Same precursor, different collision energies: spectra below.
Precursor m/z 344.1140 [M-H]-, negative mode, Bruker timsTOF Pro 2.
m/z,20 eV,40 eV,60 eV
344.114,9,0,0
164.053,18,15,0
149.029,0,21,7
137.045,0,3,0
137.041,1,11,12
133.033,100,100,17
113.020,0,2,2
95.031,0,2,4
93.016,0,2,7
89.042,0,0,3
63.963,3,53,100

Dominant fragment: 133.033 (C5H9O2S-) at low energy, 63.963 (O2S-) at high energy.
Formula	C16H21F2NO3S
Smiles	C1(S(=O)(=O)CCC(=O)NC(C)c2ccc(F)cc2F)CCCC1
